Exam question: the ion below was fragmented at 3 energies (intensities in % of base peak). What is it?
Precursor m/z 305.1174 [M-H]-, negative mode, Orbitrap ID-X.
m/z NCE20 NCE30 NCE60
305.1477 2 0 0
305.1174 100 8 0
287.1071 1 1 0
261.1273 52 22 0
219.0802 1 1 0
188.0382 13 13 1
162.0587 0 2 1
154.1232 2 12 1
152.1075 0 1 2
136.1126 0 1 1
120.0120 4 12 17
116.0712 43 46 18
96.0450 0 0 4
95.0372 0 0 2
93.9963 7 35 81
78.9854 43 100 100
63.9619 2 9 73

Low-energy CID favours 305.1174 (C12H21N2O5S-), whereas high-energy CID favours 78.9854 (CH3O2S-).
- Which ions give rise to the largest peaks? 261.1273 C11H21N2O3S-, 188.0382 C7H10NO3S-, 154.1232 C9H16NO-, 120.0120 C3H6NO2S-, 116.0712 C5H10NO2-, 93.9963 CH4NO2S-, 78.9854 CH3O2S-, 63.9619 O2S-
- Formula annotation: C12H22N2O5S
- Output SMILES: CCCN(CC(=O)O)C(=O)C1CCN(S(C)(=O)=O)CC1
